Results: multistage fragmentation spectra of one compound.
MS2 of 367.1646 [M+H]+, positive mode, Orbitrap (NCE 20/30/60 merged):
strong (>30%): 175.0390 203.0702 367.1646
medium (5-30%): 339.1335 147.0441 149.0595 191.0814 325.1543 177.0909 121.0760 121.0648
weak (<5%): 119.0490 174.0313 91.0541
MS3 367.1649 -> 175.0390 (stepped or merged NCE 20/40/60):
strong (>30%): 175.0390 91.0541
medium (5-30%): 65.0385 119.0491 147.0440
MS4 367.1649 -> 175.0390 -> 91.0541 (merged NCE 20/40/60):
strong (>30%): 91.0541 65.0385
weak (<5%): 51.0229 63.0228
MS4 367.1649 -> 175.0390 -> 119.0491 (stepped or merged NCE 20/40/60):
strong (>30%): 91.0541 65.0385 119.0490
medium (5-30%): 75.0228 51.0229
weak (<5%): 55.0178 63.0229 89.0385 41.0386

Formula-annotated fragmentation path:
C21H23N2O4+ -(C11H16N2O)-> C10H7O3+ -(C3O3)-> C7H7+
C21H23N2O4+ -(C11H16N2O)-> C10H7O3+ -(C2O2)-> C8H7O+
Best-fit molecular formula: C21H22N2O4. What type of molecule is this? Benzenoids > Benzene and substituted derivatives > Anilides. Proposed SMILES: CCOc1ccc2oc(C)c(C(=O)Nc3ccc(N(C)C(C)=O)cc3)c2c1. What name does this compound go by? 5-ETHOXY-2-METHYL-N-[4-(N-METHYLACETAMIDO)PHENYL]-1-BENZOFURAN-3-CARBOXAMIDE.
